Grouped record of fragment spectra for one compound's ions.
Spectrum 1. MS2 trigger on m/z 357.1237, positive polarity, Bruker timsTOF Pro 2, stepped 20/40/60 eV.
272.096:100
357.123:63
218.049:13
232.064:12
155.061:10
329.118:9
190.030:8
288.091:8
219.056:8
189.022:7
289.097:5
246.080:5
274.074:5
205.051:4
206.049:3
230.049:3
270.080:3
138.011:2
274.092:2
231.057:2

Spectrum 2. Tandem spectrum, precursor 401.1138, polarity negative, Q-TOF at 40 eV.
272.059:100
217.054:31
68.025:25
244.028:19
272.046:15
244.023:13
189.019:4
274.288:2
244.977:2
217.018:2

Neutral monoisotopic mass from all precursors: 356.1164 from 357.1237 as [M+H]+; 356.1156 from 401.1138 as [M+HCOO]-.
What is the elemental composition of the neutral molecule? C17H17ClN6O. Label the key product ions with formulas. from the [M+H]+ precursor, 288.091 C15H15ClN3O+, 272.096 C15H15ClN3+, 232.064 C12H11ClN3+, 218.049 C11H9ClN3+, 155.061 C10H7N2+. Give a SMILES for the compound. OC1(Cn2ccnn2)CCN(c2ccnc(-c3cccc(Cl)c3)n2)C1.
